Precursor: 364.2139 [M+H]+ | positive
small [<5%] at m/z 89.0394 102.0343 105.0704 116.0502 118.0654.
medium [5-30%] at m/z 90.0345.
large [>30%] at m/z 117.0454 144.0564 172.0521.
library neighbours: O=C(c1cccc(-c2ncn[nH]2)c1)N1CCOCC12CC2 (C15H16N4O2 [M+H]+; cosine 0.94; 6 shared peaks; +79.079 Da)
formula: C21H25N5O
precursor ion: C21H26N5O+
fragments: 172.0521 C9H6N3O+; 144.0564 C8H6N3+; 105.0704 C8H9+; 90.0345 C6H4N+
smiles: c1cc(-c2ncn[nH]2)ccc1C(=O)NCc1ccccc1CN(C)C(C)C
name: N-[(2-{[methyl(propan-2-yl)amino]methyl}phenyl)methyl]-4-(1H-1,2,4-triazol-5-yl)benzamide
instrument: Bruker timsTOF Pro 2
collision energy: 60 eV
ccs: 193.9
